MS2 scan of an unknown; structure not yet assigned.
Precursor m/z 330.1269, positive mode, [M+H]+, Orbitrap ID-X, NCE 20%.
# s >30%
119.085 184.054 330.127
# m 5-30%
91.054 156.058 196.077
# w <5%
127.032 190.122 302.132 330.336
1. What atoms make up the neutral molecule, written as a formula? C17H19N3O2S
2. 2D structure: CCC(C(=O)N1CCN(c2nccs2)C(=O)C1)c1ccccc1
